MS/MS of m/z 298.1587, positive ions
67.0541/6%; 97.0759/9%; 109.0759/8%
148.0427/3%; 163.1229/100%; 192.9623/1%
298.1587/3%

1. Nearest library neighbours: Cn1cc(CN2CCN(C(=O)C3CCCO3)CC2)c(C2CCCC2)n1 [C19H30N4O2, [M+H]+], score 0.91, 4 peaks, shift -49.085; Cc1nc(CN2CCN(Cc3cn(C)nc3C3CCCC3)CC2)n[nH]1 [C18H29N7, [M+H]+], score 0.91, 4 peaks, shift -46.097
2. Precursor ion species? [M+H]+
3. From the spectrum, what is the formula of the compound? C14H23N3O2S
4. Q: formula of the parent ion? C14H24N3O2S+
5. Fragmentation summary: 163.1229 C10H15N2+; 109.0759 C6H9N2+; 97.0759 C5H9N2+; 67.0541 C5H7+
6. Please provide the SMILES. Cn1cc(CN2CCS(=O)(=O)CC2)c(C2CCCC2)n1
7. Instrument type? Orbitrap ID-X
8. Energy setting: NCE 30
